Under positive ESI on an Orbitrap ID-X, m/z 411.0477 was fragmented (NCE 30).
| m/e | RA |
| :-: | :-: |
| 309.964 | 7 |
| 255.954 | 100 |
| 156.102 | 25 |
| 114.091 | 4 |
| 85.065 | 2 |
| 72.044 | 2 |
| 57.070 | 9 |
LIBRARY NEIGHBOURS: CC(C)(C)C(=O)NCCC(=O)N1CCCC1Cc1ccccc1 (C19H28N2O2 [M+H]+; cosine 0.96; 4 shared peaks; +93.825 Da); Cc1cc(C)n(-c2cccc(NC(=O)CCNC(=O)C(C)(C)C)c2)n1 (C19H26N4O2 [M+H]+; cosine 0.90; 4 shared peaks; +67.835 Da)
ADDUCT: [M+H]+
NEUTRAL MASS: 410.0412
FORMULA: C16H19BrN4O2S
FRAGMENTS: 309.964 C11H9BrN3OS+; 255.954 C8H7BrN3S+; 156.102 C8H14NO2+; 114.091 C6H12NO+; 57.070 C4H9+
SMILES: CC(C)(C)C(=O)NCCC(=O)Nc1nc(-c2ccc(Br)cn2)cs1
